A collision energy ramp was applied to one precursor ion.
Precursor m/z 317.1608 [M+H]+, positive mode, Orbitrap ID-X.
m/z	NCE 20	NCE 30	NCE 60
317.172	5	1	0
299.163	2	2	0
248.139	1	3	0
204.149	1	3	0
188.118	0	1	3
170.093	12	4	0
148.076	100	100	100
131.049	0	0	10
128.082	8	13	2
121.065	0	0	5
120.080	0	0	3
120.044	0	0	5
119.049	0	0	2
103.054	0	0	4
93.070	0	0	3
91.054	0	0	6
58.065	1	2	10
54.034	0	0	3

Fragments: 170.093 C7H12N3O2+; 148.076 C9H10NO+; 128.082 C5H10N3O+
Formula: C16H20N4O3
Smiles: CC(=O)NC(C)(C)c1noc(C2NCCOc3ccccc32)n1
